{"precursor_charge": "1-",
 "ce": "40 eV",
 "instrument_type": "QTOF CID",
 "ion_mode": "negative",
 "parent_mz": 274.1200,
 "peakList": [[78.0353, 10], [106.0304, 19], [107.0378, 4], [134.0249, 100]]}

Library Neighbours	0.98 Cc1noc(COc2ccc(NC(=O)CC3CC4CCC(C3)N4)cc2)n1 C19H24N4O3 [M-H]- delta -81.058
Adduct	[M-H]-
Neutral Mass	275.1270
Formula	C14H17N3O3
Fragments	134.0249 C7H4NO2-; 107.0378 C6H5NO-; 106.0304 C6H4NO-; 78.0353 C5H4N-
Groups	amide; alcohol; methoxy; benzene ring; pyrazole
Smiles	COc1ccc(NC(=O)Cn2cc(CCO)cn2)cc1
Name	2-[4-(2-hydroxyethyl)-1H-pyrazol-1-yl]-N-(4-methoxyphenyl)acetamide
